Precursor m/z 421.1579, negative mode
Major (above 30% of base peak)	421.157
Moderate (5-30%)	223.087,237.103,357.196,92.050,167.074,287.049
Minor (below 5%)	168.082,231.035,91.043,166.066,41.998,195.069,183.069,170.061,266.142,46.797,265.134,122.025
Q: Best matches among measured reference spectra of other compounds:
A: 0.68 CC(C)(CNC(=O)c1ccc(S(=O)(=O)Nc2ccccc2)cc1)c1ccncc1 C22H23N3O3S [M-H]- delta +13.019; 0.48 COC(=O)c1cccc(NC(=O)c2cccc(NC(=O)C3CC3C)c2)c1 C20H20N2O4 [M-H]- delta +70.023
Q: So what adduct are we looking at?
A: [M-H]-
Q: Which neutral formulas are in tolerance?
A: C15H32ClFN2O6S (-0.4 ppm), C17H29ClFN4O3P (+0.5 ppm), C18H28ClF5O3 (+1.1 ppm), C14H24F2N8O3S (-2.0 ppm), C24H26N2O3S (-2.9 ppm); 90 CHNOPSFCl formulas within 5 ppm
Q: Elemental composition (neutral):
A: C24H26N2O3S
Q: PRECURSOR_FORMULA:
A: C24H25N2O3S-
Q: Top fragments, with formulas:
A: 287.049 C14H11N2O3S-; 231.035 C12H9NO2S-; 168.082 C12H10N-; 92.050 C6H6N-; 91.043 C6H5N-; 41.998 CNO-
Q: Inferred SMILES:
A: CCCCN(Cc1ccccc1)C(=O)c1ccc(S(=O)(=O)Nc2ccccc2)cc1
Q: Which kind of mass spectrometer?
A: Orbitrap ID-X
Q: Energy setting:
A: merged NCE 20/45/60
